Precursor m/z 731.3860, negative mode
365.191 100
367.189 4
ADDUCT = [2M-H]-
FORMULA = C19H30N2O3S
INSTRUMENT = Bruker timsTOF Pro 2
COLLISION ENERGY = 40 eV
CCS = 275.2
